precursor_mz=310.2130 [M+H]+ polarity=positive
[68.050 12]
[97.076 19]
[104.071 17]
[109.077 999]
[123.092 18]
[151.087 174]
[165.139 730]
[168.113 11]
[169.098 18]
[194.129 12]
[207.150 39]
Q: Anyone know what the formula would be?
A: C16H27N3O3
Q: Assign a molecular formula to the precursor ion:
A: C16H28N3O3+
Q: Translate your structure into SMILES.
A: Cc1nn(CC(C)C)c(C)c1CCC(=O)NC(C)CC(=O)O
Q: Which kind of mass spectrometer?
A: Bruker timsTOF Pro 2
Q: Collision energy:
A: 40 eV
Q: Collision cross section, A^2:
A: 173.3
